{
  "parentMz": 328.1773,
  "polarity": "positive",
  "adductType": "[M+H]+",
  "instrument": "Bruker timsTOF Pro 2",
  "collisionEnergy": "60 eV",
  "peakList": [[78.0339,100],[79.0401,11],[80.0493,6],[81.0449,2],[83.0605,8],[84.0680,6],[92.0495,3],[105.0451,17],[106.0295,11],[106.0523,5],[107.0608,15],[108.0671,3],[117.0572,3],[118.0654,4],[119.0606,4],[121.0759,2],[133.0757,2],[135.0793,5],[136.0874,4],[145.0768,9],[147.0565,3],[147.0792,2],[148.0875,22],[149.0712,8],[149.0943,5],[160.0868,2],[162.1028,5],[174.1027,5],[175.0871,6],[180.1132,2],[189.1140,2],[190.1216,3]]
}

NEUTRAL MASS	327.1695
FORMULA	C17H21N5O2
GROUPS	amide; methoxy; aniline nitrogen; pyridine; piperazine; pyrimidine
SMILES	COCc1nc(C)cc(N2CCN(C(=O)c3ccccn3)CC2)n1
NAME	2-(methoxymethyl)-4-methyl-6-[4-(pyridine-2-carbonyl)piperazin-1-yl]pyrimidine
